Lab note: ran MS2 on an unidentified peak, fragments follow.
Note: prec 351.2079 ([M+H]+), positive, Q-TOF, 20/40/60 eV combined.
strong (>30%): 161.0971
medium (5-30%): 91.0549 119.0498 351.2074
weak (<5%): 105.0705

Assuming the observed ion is [M+H]+, M is 351.2079 - 1.0073 = 350.2006 Da.
formula_candidates=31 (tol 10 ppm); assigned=C22H26N2O2; error=+3.4 ppm; rdbe=11
With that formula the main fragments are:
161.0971 C11H13O+, loss of C11H14N2O
119.0498 C8H7O+, loss of C14H20N2O
105.0705 C8H9+, loss of C14H18N2O2
91.0549 C7H7+, loss of C15H20N2O2; benzyl/tropylium
Annotation: CC1(C)Cc2cccc(CNCc3cccc(N4CCCC4=O)c3)c2O1, C22H26N2O2
